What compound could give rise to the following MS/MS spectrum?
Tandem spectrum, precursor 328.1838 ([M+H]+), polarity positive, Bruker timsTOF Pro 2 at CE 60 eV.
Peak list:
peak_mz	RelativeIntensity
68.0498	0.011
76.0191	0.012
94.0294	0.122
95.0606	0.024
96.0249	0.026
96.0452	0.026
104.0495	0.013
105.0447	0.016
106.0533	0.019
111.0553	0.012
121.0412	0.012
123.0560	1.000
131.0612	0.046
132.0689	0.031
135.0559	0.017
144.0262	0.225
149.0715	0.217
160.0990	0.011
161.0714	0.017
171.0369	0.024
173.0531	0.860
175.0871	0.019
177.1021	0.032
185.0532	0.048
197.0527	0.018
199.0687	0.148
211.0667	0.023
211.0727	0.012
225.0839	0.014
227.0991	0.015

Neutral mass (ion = [M+H]+): 328.1838 - 1.0073 = 327.1765 Da.
Even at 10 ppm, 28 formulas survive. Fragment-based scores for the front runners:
C11H21N9O3 -0.6 ppm, 99%
C16H23F2N3O2 +2.1 ppm, 99%
C16H26FN3OS -4.7 ppm, 98%
C16H23F2N3O2 or C11H21N9O3? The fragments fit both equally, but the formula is C16H23F2N3O2 (+2.1 ppm, RDBE 6).
Can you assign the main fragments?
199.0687 C9H9F2N2O+, loss of C7H15NO
185.0532 C8H7F2N2O+, loss of C8H17NO
177.1021 C10H13N2O+, loss of C6H11F2NO
173.0531 C7H7F2N2O+, loss of C9H17NO
149.0715 C8H9N2O+, loss of C8H15F2NO
144.0262 C6H4F2NO+, loss of C10H20N2O
Here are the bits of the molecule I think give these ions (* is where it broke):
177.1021 *Oc1ccc(N2CCC(*)CC2)nc1
144.0262 *c1ccc(OC(F)F)cn1
Result: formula C16H23F2N3O2, SMILES CC1CN(C2CCN(c3ccc(OC(F)F)cn3)CC2)CCO1
